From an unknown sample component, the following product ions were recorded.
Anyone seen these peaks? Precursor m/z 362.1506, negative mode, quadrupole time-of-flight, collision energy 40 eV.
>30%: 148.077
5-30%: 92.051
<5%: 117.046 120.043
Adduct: [M-H]-
Neutral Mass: 363.1583
Precursor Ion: C21H20N3O3-
Fragments: 148.077 C9H10NO-, 117.046 C7H5N2-, 92.051 C6H6N-
Formula: C21H21N3O3
Rdbe: 13
Groups: amide; phenol; benzene ring
Smiles: O=C(CCCc1nnc(-c2ccccc2)o1)N1CCCc2cccc(O)c21
